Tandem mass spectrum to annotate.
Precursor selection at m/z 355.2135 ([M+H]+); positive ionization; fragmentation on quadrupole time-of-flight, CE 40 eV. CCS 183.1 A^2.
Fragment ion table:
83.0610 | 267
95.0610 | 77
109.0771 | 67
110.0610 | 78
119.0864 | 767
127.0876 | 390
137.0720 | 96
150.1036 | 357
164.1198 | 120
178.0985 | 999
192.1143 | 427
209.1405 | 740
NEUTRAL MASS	354.2056
FORMULA	C20H26N4O2
SMILES	Cc1ccc(C)c(CC(=O)NC2CCC(=O)N(C)C2c2cncn2C)c1
NAME	2-(2,5-dimethylphenyl)-N-[(2R,3R)-1-methyl-2-(1-methyl-1H-imidazol-5-yl)-6-oxopiperidin-3-yl]acetamide
